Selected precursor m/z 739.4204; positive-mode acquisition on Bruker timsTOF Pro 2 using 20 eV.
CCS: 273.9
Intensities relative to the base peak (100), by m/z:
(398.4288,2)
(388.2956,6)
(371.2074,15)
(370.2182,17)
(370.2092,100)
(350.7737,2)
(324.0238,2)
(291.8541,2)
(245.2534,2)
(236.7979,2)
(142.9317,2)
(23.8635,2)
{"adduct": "[2M+H]+", "formula": "C21H27N3O3"}
